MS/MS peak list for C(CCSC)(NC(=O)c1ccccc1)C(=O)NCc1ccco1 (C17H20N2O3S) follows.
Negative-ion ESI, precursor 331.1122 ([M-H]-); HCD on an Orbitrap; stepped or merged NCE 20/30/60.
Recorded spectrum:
41.9980 19
46.9954 100
96.0446 59
120.0444 12
160.0755 32
203.0812 10
283.1070 56
331.1099 63
